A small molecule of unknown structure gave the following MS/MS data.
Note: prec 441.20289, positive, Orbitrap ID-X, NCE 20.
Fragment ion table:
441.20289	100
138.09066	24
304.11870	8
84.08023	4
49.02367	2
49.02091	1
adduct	[M+H]+
formula	C25H24N6O2
smiles	C=CC(=O)N1CCCC(n2nc(-c3ccc(Oc4ccccc4)cc3)c3c(N)ncnc32)C1
name	Ibrutinib
